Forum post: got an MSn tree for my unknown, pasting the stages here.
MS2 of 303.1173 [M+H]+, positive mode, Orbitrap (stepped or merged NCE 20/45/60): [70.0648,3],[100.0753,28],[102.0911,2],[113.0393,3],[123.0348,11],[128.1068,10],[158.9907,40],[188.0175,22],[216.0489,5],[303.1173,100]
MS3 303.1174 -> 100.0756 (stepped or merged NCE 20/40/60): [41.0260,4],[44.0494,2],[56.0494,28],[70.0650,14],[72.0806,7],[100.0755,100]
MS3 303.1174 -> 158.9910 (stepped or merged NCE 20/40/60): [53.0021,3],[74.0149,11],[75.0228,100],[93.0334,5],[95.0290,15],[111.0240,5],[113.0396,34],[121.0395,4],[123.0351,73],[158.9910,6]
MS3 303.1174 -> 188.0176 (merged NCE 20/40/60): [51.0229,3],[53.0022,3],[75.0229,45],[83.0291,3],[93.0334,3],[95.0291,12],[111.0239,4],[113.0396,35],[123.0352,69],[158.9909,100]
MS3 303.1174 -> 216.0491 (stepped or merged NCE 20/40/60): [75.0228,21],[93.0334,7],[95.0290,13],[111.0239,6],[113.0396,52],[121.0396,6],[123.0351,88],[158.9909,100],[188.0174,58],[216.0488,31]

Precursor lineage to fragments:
C13H20FN2O3S+ -(C8H10FNO2S)-> C5H10NO+
C13H20FN2O3S+ -(C7H16N2O)-> C6H4FO2S+
C13H20FN2O3S+ -(C6H13NO)-> C7H7FNO2S+
C13H20FN2O3S+ -(C4H9NO)-> C9H11FNO2S+
Question: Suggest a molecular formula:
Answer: C13H19FN2O3S
Question: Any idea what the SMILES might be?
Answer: O=S(=O)(NCCCN1CCOCC1)c1ccccc1F
